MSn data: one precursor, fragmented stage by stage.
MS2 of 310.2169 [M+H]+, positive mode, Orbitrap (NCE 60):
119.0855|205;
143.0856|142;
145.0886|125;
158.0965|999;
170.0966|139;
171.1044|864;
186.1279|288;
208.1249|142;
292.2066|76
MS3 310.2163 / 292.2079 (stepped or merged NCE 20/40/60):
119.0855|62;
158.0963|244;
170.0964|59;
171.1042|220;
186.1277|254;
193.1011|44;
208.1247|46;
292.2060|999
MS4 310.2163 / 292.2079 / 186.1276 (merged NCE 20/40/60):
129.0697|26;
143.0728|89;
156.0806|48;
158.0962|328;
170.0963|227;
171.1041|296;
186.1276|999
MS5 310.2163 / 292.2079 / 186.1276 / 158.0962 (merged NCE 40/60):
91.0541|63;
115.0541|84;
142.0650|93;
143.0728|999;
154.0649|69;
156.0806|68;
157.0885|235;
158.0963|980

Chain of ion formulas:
C21H28NO+, minus H2O gives C21H26N+, minus C8H10 gives C13H16N+, minus C2H4 gives C11H12N+
{"formula": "C21H27NO", "smiles": "Cc1cc(C)cc(C(O)(c2cc(C)cc(C)c2)C2CCCN2)c1"}
